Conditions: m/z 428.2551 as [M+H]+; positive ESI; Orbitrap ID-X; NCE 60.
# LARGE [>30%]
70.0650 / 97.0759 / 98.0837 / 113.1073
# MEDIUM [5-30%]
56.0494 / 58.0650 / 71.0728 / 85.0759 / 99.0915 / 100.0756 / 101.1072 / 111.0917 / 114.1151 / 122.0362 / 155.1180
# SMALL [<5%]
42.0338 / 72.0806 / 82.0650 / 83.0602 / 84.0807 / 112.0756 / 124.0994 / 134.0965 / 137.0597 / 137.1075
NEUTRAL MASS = 427.2471
FRAGMENTS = 114.1151 C6H14N2+, 113.1073 C6H13N2+, 111.0917 C6H11N2+, 98.0837 C5H10N2+, 97.0759 C5H9N2+, 70.0650 C4H8N+, 58.0650 C3H8N+, 56.0494 C3H6N+
FORMULA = C24H33N3O4
SMILES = COc1ccccc1OCC(O)CN1CCN(CC(=O)Nc2c(C)cccc2C)CC1
NAME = ranolazine
